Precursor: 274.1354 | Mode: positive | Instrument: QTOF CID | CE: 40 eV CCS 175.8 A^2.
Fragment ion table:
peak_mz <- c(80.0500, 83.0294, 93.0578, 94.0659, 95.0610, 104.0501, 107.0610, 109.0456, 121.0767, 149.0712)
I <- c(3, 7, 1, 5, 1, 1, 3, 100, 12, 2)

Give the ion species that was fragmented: [M+H]+. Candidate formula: C15H16FN3O. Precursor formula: C15H17FN3O+. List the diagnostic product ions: 109.0456 = fluorobenzyl. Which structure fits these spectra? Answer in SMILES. Cn1cc(C2CC2C(=O)NCc2ccccc2F)cn1. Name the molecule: N-[(2-fluorophenyl)methyl]-2-(1-methyl-1H-pyrazol-4-yl)cyclopropane-1-carboxamide.
